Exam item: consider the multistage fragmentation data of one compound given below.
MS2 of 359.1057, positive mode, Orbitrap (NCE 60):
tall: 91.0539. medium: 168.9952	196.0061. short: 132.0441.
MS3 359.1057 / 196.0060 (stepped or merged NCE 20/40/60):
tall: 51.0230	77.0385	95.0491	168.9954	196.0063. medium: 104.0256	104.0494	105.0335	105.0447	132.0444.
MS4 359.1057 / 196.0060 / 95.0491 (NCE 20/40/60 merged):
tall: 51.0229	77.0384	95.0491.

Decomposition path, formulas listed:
C18H19N2O4S+, minus C10H13NO gives C8H6NO3S+
What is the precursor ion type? [M+H]+
State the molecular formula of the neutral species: C18H18N2O4S
Connectivity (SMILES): CC(Cc1ccccc1)NC(=O)CN1C(=O)c2ccccc2S1(=O)=O
